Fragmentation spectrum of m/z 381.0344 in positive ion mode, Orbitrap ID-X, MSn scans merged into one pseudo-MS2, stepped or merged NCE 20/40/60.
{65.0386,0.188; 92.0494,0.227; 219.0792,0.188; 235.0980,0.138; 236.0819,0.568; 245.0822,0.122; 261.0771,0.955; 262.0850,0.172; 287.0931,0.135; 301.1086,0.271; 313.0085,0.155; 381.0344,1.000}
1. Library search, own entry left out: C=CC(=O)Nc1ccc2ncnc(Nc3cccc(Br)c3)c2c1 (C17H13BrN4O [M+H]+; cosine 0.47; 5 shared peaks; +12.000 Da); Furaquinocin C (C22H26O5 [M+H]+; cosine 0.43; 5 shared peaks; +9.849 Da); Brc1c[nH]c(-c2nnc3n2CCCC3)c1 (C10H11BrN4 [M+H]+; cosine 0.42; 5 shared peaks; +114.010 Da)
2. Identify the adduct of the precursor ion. [M+H]+
3. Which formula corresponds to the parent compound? C18H13BrN4O
4. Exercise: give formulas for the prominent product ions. 301.1086 C18H13N4O+; 261.0771 C15H9N4O+; 92.0494 C6H6N+
5. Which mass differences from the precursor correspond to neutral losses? BrH (hydrogen bromide) to 301.1086
6. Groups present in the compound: amide, aniline nitrogen, benzene ring, pyrimidine, aryl bromide, alkyne
7. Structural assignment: C(C)#CC(=O)Nc1ccc2ncnc(Nc3cccc(Br)c3)c2c1
